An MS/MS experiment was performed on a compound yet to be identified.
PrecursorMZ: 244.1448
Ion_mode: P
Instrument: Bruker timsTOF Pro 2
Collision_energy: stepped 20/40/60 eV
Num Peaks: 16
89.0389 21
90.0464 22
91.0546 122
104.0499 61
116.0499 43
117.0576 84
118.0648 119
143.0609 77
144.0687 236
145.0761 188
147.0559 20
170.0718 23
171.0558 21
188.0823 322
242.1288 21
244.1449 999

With [M+H]+ as the ion type, we get M = 244.1448 - 1.0073 = 243.1375.
With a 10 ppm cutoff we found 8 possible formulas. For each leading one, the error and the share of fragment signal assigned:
C6H19ClFN7 +0.3 ppm, 35%
C14H17N3O +1.5 ppm, 91%
C11H18FN3O2 -3.2 ppm, 10%
C7H14FN9 +7.8 ppm, 74%
For C14H17N3O, m/z 171.0558 corresponds to C10H7N2O+; C7H14FN9 offers no such fragment.
Formula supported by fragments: C14H17N3O, +1.5 ppm, RDBE 8.
What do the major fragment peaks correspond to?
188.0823 C10H10N3O+, loss of C4H8
145.0761 C9H9N2+, loss of C5H9NO
144.0687 C9H8N2+, loss of C5H10NO
118.0648 C8H8N+, loss of C6H10N2O
117.0576 C8H7N+, loss of C6H11N2O
Which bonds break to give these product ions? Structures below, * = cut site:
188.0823 *NC(=O)c1ccc(-n2ccnc2)cc1
145.0761 *c1ccc(-n2ccnc2)cc1
144.0687 *c1ccc(-n2ccnc2)cc1
Pretty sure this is N-(butan-2-yl)-4-(1H-imidazol-1-yl)benzamide, C14H17N3O, SMILES C(=O)(NC(C)CC)c1ccc(-n2ccnc2)cc1.
